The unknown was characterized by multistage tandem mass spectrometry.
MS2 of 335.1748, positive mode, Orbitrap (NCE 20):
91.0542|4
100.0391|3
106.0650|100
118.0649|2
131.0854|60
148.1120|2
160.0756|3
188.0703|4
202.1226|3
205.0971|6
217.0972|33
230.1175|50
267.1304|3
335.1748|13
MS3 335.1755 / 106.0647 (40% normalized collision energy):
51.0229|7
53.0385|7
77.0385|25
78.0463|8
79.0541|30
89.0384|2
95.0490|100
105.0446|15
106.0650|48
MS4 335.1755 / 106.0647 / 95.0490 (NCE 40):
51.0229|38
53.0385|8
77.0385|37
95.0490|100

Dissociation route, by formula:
C21H23N2O2+, minus C14H15NO2 gives C7H8N+
Question: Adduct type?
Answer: [M+H]+
Question: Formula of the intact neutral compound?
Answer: C21H22N2O2
Question: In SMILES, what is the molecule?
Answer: O=C(NCC1CC1c1ccccc1)C1CC(=O)N(c2ccccc2)C1
